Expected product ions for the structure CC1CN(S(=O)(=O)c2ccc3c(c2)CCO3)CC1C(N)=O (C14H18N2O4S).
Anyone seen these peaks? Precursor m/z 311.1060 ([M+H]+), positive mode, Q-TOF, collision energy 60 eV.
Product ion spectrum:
65.0387 | 13 = C5H5+
77.0377 | 6 = C6H5+
91.0545 | 100 = C7H7+
107.0497 | 7 = C7H7O+
119.0494 | 78 = C8H7O+
135.0449 | 21
146.0627 | 4
185.0865 | 3
CCS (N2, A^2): 167.4
